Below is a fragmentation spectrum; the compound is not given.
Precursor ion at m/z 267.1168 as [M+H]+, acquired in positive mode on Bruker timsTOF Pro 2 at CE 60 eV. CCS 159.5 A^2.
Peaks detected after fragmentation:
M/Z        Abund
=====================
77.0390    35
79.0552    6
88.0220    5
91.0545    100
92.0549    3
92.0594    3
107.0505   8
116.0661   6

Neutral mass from [M+H]+: 267.1168 - 1.0073 = 266.1095 Da.
20 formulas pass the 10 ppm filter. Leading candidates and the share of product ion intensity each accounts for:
C13H18N2O2S +2.3 ppm, 98%
C8H13F3N6O -2.9 ppm, 92%
C18H15FO -4.4 ppm, 90%
C5H14F4N6O2 -7.2 ppm, 94%
C15H19ClO2 +8.1 ppm, 90%
Unlike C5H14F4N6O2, C13H18N2O2S can explain m/z 88.0220, namely as C3H6NS+.
best_formula=C13H18N2O2S ppm_error=+2.3 rdbe=6
My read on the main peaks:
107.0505 C7H7O+, loss of C6H12N2OS
91.0545 C7H7+, loss of C6H12N2O2S; benzyl/tropylium
88.0220 C3H6NS+, loss of C10H13NO2
79.0552 C6H7+, loss of C7H12N2O2S
77.0390 C6H5+, loss of C7H14N2O2S; phenyl
Observed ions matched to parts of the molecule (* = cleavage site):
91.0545 *Cc1ccccc1*
88.0220 *C1CSCN1
79.0552 *c1ccccc1*
77.0390 *c1ccccc1*
Our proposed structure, CCOc1ccccc1CNC(=O)C1CSCN1, matches the formula C13H18N2O2S.
